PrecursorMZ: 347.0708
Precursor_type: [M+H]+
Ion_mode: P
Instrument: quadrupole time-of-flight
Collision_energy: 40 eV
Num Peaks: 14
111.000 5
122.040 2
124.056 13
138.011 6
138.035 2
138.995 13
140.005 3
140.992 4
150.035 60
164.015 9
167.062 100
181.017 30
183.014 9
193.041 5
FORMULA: C16H12ClFN4O2
SMILES: NC(=O)c1ccc(NCc2nnc(-c3cccc(Cl)c3)o2)cc1F
